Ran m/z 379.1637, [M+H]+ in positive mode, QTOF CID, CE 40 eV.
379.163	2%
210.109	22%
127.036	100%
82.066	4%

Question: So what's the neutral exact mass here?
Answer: 378.1555
Question: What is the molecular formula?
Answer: C20H21F3N2O2
Question: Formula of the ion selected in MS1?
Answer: C20H22F3N2O2+
Question: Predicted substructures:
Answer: amide; tertiary amine; benzene ring; piperidine; aryl fluoride
Question: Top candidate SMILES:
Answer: O=C(COc1ccc(F)cc1)NC1CCN(Cc2ccc(F)c(F)c2)CC1
Question: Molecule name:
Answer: N-{1-[(3,4-difluorophenyl)methyl]piperidin-4-yl}-2-(4-fluorophenoxy)acetamide
